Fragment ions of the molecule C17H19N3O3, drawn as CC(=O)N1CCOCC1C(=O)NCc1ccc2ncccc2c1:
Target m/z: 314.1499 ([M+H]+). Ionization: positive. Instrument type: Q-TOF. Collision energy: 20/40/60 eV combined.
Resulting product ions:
(86.061, 92) "C4H8NO+", (86.071, 14), (115.055, 18), (128.074, 32), (142.066, 41) "C10H8N+", (142.073, 22) "C6H10N2O2+", (143.072, 100), (156.066, 37) "C7H10NO3+", (183.090, 27), (314.149, 17) "C17H20N3O3+"
CCS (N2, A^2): 200.5
